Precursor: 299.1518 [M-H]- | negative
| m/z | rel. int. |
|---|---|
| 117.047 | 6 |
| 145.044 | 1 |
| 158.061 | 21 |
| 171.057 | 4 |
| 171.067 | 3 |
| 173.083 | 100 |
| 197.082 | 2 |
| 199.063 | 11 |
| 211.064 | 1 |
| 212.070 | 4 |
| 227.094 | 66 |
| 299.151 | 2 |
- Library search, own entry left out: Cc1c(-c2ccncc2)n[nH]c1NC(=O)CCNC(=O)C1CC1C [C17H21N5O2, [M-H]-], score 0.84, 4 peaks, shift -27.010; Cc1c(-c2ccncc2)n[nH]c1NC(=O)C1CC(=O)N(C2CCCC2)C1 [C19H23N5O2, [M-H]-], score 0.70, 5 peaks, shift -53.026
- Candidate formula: C16H20N4O2
- Functional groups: amide, benzene ring
- What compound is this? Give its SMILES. CC(OCC1CC1)C(=O)Nc1cccc(-c2nncn2C)c1
- What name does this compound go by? 2-(cyclopropylmethoxy)-N-[3-(4-methyl-4H-1,2,4-triazol-3-yl)phenyl]propanamide
- Which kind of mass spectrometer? Bruker timsTOF Pro 2
- CE: 40 eV
- Collision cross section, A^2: 178.8
